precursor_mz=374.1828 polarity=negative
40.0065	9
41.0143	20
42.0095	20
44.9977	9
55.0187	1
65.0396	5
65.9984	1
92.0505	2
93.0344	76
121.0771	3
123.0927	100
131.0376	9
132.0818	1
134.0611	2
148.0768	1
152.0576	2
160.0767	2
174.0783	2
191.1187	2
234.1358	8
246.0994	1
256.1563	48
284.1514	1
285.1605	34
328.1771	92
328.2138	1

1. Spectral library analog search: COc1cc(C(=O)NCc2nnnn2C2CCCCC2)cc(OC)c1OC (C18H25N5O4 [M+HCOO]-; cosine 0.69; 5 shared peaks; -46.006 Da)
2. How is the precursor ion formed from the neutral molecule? [M+HCOO]-
3. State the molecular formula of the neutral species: C17H23N5O2
4. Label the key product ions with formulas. 328.1771 C17H22N5O2-, 256.1563 C14H18N5-, 234.1358 C11H16N5O-, 131.0376 C8H5NO-, 93.0344 C6H5O-
5. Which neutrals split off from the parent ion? CH2O2 (formic acid from the adduct) to 328.1771
6. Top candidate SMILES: CC(Oc1ccccc1)C(=O)NCc1nnnn1C1CCCCC1
7. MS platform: Orbitrap ID-X, MSn scans merged into one pseudo-MS2
8. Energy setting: NCE 15/20/40/60 merged
